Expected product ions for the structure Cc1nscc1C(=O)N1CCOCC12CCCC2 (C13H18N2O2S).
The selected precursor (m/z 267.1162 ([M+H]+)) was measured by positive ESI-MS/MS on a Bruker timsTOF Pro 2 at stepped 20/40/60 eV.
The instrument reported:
strong (>30%): 169.043 [C7H9N2OS+] 126.001 [C5H4NOS+]
medium (5-30%): 267.116 [C13H19N2O2S+] 187.054 [C7H11N2O2S+] 170.030 84.974 81.070 [C6H9+] 79.054 [C6H7+]
weak (<5%): 153.067 140.108 [C8H14NO+] 128.017 [C5H6NOS+] 125.017 [C5H5N2S+] 112.039 [C5H6NO2+] 98.006 [C4H4NS+]
Collision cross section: 157.7
